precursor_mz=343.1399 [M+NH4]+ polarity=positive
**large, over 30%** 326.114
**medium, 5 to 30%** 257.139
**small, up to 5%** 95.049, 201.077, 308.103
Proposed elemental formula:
C17H15N3O4
Neutral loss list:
H3N (ammonia from the adduct) to 326.114
Translate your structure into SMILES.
Cc1ccc(CC(=O)Nc2cccc(-n3ccc(C(=O)O)n3)c2)o1
Instrument:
Orbitrap ID-X
Which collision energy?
NCE 15%
